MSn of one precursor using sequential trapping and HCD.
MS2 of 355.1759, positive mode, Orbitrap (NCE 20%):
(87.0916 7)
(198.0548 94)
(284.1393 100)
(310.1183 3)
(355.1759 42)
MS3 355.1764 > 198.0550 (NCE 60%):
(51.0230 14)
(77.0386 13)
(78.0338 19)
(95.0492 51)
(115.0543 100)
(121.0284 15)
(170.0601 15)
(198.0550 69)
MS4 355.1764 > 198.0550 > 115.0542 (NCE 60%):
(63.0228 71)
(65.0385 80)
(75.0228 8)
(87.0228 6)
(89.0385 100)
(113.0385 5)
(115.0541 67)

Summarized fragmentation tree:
C19H23N4O3+ -(C7H15N3O)-> C12H8NO2+
Adduct: [M+H]+
Formula: C19H22N4O3
Smiles: CCNC(=O)N1CCN(C(=O)c2cnccc2Oc2ccccc2)CC1
